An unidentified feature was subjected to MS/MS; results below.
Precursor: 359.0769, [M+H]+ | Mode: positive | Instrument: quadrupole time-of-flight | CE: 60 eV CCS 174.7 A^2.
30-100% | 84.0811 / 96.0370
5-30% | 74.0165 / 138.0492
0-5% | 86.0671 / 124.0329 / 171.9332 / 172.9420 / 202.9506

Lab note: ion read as [M+H]+, so M = 359.0769 - 1.0073 = 358.0696 Da.
The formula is C15H20BrFN2O2 (+1.1 ppm, RDBE 6).
How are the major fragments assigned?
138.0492 C8H7FO+, loss of C7H14BrN2O
124.0329 C7H5FO+, loss of C8H16BrN2O
96.0370 C6H5F+, loss of C9H16BrN2O2
84.0811 C5H10N+, loss of C10H11BrFNO2; tetrahydropyridinium (piperidine type)
Matched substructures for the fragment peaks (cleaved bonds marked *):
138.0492 *CCOc1ccc(*)cc1F
124.0329 *COc1ccc(*)cc1F
96.0370 *c1ccc(*)c(F)c1
84.0811 *C1CCNCC1
Correct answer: CN(C(=O)CCOc1ccc(Br)cc1F)C1CCNCC1 with formula C15H20BrFN2O2
